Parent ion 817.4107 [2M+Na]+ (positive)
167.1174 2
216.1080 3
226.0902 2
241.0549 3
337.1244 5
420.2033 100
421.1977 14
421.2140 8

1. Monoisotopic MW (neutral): 397.2114
2. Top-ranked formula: C21H27N5O3
3. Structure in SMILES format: Cc1c(C(=O)N2CCCC2c2cccc3c2OCCO3)nnn1C1CCNCC1
4. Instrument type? Bruker timsTOF Pro 2
5. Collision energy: 60 eV
6. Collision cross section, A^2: 282.2
